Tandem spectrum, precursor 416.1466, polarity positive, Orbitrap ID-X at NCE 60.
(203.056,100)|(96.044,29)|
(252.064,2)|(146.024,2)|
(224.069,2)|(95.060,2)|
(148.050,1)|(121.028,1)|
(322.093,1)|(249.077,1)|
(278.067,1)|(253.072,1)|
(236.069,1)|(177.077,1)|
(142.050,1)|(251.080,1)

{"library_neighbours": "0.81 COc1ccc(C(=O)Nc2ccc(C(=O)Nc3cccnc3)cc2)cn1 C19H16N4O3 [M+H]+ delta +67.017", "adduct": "[M+H]+", "candidate_formulas": "C21H17N7O3 (+0.1 ppm), C12H27FN7O2PS2 (+0.9 ppm), C16H20F3N7OS (-2.1 ppm), C11H23F2N9O2S2 (+2.2 ppm); 78 CHNOPSFCl formulas within 5 ppm", "formula": "C21H17N7O3", "smiles": "N(C(=O)c1cccc(NC(=O)c2cnn(-c3ccc(=O)[nH]n3)c2C)c1)c1ccncc1"}
